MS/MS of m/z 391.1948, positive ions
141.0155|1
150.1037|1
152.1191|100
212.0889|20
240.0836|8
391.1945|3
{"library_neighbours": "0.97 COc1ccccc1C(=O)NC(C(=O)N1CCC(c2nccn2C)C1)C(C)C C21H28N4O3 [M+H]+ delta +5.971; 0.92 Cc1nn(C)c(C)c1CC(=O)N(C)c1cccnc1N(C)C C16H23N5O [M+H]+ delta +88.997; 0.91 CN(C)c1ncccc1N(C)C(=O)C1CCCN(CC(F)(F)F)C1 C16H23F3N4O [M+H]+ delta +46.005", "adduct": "[M+H]+", "neutral_mass": "390.1867", "candidate_formulas": "C15H27F5N4S (-0.3 ppm), C20H24F2N4O2 (+2.0 ppm), C17H34ClF2O3P (-6.9 ppm), C18H32FN2O2PS (-7.9 ppm); 92 CHNOPSFCl formulas within 10 ppm", "formula": "C20H24F2N4O2", "fragments": "240.0836 C12H12F2NO2+, 212.0889 C11H12F2NO+", "rdbe": "10", "smiles": "c1(C(=O)NC(C(=O)N2CCC(c3ccn[nH]3)CC2)C(C)C)c(F)cccc1F", "instrument": "Bruker timsTOF Pro 2", "collision_energy": "20 eV", "ccs": "184.9"}
